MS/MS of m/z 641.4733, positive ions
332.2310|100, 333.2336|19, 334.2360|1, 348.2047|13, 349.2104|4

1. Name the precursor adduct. [2M+Na]+
2. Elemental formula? C17H31N3O2
3. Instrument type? Bruker timsTOF Pro 2
4. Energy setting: 40 eV
5. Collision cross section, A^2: 244.6
